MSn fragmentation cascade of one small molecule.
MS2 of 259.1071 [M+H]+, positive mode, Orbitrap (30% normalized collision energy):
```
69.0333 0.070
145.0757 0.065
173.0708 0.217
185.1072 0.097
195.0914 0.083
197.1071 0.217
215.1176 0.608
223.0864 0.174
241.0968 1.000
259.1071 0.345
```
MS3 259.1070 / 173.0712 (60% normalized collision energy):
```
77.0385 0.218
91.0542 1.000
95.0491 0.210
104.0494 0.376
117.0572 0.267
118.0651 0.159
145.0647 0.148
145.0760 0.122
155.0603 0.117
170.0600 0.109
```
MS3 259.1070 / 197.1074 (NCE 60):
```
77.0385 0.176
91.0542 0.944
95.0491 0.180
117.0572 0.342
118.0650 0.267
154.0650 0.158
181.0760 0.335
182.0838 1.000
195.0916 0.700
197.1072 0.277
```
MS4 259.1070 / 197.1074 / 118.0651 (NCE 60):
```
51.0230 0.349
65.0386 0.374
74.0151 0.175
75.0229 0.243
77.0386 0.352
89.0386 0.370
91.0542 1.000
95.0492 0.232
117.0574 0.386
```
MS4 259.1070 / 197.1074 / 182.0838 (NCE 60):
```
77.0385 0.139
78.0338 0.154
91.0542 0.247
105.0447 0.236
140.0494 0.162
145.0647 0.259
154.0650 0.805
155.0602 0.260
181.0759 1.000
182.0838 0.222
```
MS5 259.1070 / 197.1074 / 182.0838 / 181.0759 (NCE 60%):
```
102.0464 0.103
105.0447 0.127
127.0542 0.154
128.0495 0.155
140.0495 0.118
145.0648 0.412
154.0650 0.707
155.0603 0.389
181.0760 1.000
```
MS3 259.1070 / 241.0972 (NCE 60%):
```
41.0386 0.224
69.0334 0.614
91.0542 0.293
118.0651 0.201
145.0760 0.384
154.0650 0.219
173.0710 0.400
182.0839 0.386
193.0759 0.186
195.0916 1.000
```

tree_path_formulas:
C14H15N2O3+, minus C4H6O2 gives C10H9N2O+
C14H15N2O3+, minus CH2O3 gives C13H13N2+, minus CH3 gives C12H10N2+, minus H gives C12H9N2+
C14H15N2O3+, minus H2O gives C14H13N2O2+
Formula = C14H14N2O3
Smiles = O=C(O)C1CCOC1c1nccn1-c1ccccc1
